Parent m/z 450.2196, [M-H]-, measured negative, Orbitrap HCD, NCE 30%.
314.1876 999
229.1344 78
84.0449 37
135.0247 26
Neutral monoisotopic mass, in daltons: 451.2271. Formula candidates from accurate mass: C22H29N9S (+0.5 ppm), C26H30FN3O3 (-0.5 ppm), C14H34FN5O10 (-4.6 ppm); 60 CHNOPSFCl formulas within 5 ppm. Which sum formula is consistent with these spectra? C26H30FN3O3. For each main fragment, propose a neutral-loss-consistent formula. 314.1876 C18H24N3O2-, 229.1344 C14H17N2O-, 84.0449 C4H6NO-. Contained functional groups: amide, lactam, benzene ring, piperidine, aryl fluoride. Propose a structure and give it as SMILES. O=C(NC(CN1CCCC1=O)c1ccccc1)C1CCCN(C(=O)Cc2ccc(F)cc2)C1.
